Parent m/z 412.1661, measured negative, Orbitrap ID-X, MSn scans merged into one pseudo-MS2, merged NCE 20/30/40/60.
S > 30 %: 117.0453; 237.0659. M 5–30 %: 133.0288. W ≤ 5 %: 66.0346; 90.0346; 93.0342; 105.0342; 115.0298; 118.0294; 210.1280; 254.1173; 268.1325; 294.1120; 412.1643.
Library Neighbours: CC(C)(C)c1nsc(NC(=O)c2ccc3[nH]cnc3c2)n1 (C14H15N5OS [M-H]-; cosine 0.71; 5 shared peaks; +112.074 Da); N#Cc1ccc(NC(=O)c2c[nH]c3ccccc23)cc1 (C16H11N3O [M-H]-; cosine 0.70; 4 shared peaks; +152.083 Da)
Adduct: [M-H]-
Formula: C25H23N3O3
Precursor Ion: C25H22N3O3-
Fragments: 237.0659 C14H9N2O2-, 133.0288 C8H5O2-, 117.0453 C7H5N2-, 90.0346 C6H4N-
Smiles: CCc1cccc(C)c1NC(=O)COc1ccccc1C(=O)Nc1ccc(C#N)cc1
